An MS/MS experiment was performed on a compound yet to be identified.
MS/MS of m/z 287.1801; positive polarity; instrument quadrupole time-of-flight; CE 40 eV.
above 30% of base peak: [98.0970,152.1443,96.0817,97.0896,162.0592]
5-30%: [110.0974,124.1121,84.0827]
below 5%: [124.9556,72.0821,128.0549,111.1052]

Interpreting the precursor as [M+H]+ gives M = 287.1801 - 1.0073, i.e. 286.1728 Da.
Accurate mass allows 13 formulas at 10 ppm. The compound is C14H26N2O2S (+4.6 ppm, 3 rings plus double bonds).
Breaking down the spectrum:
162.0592 C6H12NO2S+, loss of C8H15N
152.1443 C10H18N+, loss of C4H9NO2S
124.1121 C8H14N+, loss of C6H13NO2S
110.0974 C7H12N+, loss of C7H15NO2S
98.0970 C6H12N+, loss of C8H15NO2S
97.0896 C6H11N+, loss of C8H16NO2S
96.0817 C6H10N+, loss of C8H17NO2S
84.0827 C5H10N+, loss of C9H17NO2S
72.0821 C4H10N+, loss of C10H17NO2S
Substructures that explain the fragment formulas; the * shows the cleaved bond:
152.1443 *CCCC(CC*)N1CCCC1
84.0827 *C(*)N1CCCC1
72.0821 *N1CCCC1
Best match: 1-cyclopropylmethanesulfonyl-4-(pyrrolidin-1-yl)azepane (C14H26N2O2S), SMILES C1CC(N2CCCC2)CCN(S(=O)(=O)CC2CC2)C1
